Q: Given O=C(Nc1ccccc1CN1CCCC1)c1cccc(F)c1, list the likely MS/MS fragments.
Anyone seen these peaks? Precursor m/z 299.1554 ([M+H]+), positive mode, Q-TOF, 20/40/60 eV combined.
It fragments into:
mzs = np.array([72.081,77.039,95.030,104.050,123.025,132.045,228.083,299.156])
intensities = np.array([13.4,7.9,42.6,7.9,58.2,100.0,63.8,66.6])
Collision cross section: 169.7
